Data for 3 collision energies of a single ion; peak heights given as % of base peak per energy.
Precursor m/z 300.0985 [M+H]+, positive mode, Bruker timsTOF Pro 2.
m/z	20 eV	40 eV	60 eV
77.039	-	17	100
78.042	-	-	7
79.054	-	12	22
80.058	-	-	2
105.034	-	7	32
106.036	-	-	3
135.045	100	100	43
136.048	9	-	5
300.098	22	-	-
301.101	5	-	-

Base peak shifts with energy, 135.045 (C8H7O2+) first, then 77.039 (C6H5+) at the top of the ramp.
Peak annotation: 135.045 C8H7O2+, 105.034 C7H5O+, 79.054 C6H7+, 77.039 C6H5+
Give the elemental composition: C15H13N3O4
Please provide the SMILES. Cc1occc1-c1nnc(NCc2cccc3c2OCO3)o1
